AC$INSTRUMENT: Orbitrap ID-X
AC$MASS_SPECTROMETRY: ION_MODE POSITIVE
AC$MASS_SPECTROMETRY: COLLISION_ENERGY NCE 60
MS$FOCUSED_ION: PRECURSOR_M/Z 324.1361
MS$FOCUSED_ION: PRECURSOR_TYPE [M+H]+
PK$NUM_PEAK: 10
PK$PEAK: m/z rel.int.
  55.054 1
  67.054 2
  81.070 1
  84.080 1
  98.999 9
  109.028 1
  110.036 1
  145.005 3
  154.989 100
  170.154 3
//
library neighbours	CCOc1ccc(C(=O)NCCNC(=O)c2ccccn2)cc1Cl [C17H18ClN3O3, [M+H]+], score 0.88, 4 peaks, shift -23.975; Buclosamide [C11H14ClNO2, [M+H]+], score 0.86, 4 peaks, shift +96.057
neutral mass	323.1288
formula	C17H22ClNO3
fragments	170.154 C10H20NO+, 154.989 C7H4ClO2+, 98.999 C5H4Cl+
smiles	O=C(c1ccc(O)c(Cl)c1)N1CCC(C2CCOCC2)CC1
